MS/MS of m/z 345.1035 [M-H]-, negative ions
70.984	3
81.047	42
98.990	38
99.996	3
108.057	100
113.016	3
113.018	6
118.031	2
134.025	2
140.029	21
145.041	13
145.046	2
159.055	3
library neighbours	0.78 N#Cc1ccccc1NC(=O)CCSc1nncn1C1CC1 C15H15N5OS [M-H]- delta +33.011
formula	C16H18N4O3S
fragments	140.029 C5H6N3S-, 113.018 C4H5N2S-, 108.057 C5H6N3-, 70.984 C2HNS-
smiles	C=CCn1cnnc1SCC(=O)Nc1ccc2c(c1)OCCCO2
name	N-(3,4-dihydro-2H-1,5-benzodioxepin-7-yl)-2-{[4-(prop-2-en-1-yl)-4H-1,2,4-triazol-3-yl]sulfanyl}acetamide
instrument	Bruker timsTOF Pro 2
collision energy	60 eV
ccs	183.0
